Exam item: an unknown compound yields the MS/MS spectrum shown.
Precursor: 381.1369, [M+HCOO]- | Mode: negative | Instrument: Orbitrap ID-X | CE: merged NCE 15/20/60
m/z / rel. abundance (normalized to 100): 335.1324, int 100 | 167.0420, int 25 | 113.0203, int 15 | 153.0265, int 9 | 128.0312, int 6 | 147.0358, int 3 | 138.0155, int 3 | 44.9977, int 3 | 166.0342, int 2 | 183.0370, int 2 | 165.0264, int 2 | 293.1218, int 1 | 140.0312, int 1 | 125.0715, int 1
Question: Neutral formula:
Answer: C16H18F2N4O2
Question: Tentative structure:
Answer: C1(NC(=O)Cn2cnc3cc(F)c(F)cc32)CCN(C(C)=O)CC1
